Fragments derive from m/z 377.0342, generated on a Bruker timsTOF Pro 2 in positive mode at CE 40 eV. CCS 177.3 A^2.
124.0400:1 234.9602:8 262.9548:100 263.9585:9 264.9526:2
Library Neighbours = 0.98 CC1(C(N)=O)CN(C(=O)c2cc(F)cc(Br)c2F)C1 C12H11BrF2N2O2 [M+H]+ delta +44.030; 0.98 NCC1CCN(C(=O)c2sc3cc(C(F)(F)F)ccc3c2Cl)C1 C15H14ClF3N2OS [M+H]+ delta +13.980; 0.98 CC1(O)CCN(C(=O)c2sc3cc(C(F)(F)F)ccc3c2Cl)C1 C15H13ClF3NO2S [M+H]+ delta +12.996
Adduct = [M+H]+
Neutral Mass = 376.0260
Formula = C15H12ClF3N2O2S
Precursor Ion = C15H13ClF3N2O2S+
Fragments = 262.9548 C10H3ClF3OS+; 234.9602 C9H3ClF3S+
Smiles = c1(C(=O)N2CCC(C(N)=O)C2)sc2cc(C(F)(F)F)ccc2c1Cl
